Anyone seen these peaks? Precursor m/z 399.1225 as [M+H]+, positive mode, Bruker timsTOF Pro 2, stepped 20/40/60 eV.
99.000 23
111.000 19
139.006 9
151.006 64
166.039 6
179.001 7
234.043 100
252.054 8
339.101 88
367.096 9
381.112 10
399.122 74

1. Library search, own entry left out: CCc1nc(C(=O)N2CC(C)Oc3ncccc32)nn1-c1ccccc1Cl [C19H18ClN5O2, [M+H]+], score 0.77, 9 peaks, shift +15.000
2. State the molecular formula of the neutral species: C20H19ClN4O3
3. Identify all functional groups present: ester, amide, methoxy, benzene ring, aryl chloride
4. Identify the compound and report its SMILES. CCc1nc(C(=O)Nc2cccc(CC(=O)OC)c2)nn1-c1ccccc1Cl
